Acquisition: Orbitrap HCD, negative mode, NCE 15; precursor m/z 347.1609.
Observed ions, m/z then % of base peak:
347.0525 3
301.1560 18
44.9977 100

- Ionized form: [M+HCOO]-
- Neutral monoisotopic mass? 302.1630
- Formulas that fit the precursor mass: C17H22N2O3 (-1.1 ppm), C13H26F3O2P (+1.5 ppm), C12H23ClN6O (+1.7 ppm), C10H19FN8O2 (+4.0 ppm), C17H25ClF2 (+4.7 ppm); 14 CHNOPSFCl formulas within 5 ppm
- Suggest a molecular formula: C17H22N2O3
- Identify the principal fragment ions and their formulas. 301.1560 C17H21N2O3-
- Deduced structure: CC1(NC(=O)c2ccc(C(=O)NC3CC3)cc2)CCCOC1
- Name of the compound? N1-cyclopropyl-N4-(3-methyloxan-3-yl)benzene-1,4-dicarboxamide
